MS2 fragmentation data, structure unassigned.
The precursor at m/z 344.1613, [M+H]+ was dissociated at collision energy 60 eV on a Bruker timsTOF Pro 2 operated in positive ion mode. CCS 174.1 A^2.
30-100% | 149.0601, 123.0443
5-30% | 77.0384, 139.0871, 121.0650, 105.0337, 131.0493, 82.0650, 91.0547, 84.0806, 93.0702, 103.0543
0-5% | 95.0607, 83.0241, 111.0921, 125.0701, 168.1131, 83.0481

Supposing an [M+H]+ ion, M works out to 344.1613 - 1.0073 = 343.1540 Da.
Mass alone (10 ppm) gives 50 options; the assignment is C18H21N3O4, error +2.4 ppm, RDBE 10.
Top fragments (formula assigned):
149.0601 C9H9O2+, loss of C9H13N3O2
139.0871 C7H11N2O+, loss of C11H11NO3
131.0493 C9H7O+, loss of C9H15N3O3
123.0443 C7H7O2+, loss of C11H15N3O2
121.0650 C8H9O+, loss of C10H13N3O3
105.0337 C7H5O+, loss of C11H17N3O3
77.0384 C6H5+, loss of C12H17N3O4; phenyl
Substructures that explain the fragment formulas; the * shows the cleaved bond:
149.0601 *Cc1ccc2c(c1)OCCO2
The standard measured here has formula C18H21N3O4 and structure Cc1noc(C2CCCN(C(=O)Cc3ccc4c(c3)OCCO4)C2)n1.
